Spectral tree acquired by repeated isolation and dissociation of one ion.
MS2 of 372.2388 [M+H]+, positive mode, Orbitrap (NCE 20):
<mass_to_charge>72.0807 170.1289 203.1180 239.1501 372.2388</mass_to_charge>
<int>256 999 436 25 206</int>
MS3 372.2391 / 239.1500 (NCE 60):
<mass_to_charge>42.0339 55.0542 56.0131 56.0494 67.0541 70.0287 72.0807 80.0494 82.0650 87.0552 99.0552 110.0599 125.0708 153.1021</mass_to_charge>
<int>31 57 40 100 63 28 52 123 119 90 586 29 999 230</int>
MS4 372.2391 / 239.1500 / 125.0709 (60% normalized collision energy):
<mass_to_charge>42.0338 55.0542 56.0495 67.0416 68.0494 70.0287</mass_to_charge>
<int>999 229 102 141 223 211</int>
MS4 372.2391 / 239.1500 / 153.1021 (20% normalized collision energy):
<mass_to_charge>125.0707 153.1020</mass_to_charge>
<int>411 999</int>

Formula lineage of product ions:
C20H30N5O2+, minus C9H11N gives C11H19N4O2+, minus C5H10N2O gives C6H9N2O+
C20H30N5O2+, minus C9H11N gives C11H19N4O2+, minus C3H6N2O gives C8H13N2O+
1. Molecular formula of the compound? C20H29N5O2
2. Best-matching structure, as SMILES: O=C(NCCN1CCc2ccccc2C1)N1CCC(N2CCNC2=O)CC1
